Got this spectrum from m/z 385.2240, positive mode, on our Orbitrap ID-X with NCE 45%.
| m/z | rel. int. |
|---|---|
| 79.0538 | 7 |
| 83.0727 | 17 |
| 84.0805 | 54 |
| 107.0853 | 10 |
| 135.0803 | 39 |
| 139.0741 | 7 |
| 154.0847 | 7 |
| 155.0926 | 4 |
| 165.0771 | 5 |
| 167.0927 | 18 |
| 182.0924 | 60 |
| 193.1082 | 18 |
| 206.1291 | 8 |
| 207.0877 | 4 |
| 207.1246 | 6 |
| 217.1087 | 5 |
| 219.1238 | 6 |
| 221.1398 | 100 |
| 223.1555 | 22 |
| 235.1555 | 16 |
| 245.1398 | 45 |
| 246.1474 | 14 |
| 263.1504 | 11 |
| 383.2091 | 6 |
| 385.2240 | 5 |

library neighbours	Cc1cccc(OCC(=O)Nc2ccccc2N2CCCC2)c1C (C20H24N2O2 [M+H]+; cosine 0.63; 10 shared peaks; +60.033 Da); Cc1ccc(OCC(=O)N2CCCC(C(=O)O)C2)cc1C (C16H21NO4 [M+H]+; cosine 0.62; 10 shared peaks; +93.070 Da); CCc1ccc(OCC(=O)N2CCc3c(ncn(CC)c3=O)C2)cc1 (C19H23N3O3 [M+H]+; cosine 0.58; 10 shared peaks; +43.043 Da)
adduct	[M+H]+
neutral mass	384.2161
formula	C21H28N4O3
precursor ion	C21H29N4O3+
fragments	245.1398 C13H17N4O+, 221.1398 C11H17N4O+, 182.0924 C8H12N3O2+, 135.0803 C9H11O+, 84.0805 C5H10N+
diagnostic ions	84.0805 = tetrahydropyridinium (piperidine type)
smiles	CCc1ccc(OCC(=O)Nc2cnn(CC)c(=O)c2N2CCCCC2)cc1
name	N-[1-ETHYL-6-OXO-5-(PIPERIDIN-1-YL)-1,6-DIHYDROPYRIDAZIN-4-YL]-2-(4-ETHYLPHENOXY)ACETAMIDE
